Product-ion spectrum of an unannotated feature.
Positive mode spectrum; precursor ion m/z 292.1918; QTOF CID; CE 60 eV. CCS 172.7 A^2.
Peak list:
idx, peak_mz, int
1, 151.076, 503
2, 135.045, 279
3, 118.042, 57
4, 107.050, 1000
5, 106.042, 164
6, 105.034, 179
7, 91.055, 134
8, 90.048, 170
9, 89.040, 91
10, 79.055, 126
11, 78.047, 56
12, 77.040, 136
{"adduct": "[M+H]+", "neutral_mass": "291.1834", "precursor_ion": "C17H26NO3+", "formula": "C17H25NO3", "rdbe": "6", "smiles": "C1CCCC12CN(Cc1ccc(OC)c(OC)c1)CCO2"}
